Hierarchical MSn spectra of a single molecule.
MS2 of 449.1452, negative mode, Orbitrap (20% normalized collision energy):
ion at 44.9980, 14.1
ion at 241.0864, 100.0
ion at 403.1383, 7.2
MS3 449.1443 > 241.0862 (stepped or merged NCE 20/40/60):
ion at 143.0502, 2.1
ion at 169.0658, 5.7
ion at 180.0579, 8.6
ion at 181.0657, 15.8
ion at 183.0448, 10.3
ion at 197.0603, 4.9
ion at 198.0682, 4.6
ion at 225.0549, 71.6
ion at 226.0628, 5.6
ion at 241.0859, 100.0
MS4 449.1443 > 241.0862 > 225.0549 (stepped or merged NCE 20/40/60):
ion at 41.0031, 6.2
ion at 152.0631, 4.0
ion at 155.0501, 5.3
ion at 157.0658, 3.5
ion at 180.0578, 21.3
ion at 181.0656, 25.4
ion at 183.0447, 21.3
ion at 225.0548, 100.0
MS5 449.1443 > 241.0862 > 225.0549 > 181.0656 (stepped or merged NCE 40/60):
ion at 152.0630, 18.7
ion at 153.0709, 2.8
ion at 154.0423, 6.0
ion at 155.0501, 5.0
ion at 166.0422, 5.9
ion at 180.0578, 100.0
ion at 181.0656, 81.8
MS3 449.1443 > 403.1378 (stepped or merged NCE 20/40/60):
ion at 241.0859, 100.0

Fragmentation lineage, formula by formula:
C22H25O10- -(C7H12O7)-> C15H13O3- -(CH4)-> C14H9O3- -(CO2)-> C13H9O-
C22H25O10- -(CH2O2)-> C21H23O8-
Which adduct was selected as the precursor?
[M+HCOO]-
Deduce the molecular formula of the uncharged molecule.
C21H24O8
Which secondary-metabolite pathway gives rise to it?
Shikimates and Phenylpropanoids / Stilbenoids
Compound:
Pinostilbenoside
Inferred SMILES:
COc1cc(O)cc(C=Cc2ccc(OC3OC(CO)C(O)C(O)C3O)cc2)c1
